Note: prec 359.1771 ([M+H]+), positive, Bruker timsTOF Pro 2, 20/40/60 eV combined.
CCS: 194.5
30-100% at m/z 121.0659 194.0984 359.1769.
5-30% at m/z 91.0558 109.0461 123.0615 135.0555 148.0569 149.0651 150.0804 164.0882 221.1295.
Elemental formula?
C20H23FN2O3
Record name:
2-[2-(3-fluorophenyl)morpholin-4-yl]-N-[(3-methoxyphenyl)methyl]acetamide
Please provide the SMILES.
COc1cccc(CNC(=O)CN2CCOC(c3cccc(F)c3)C2)c1
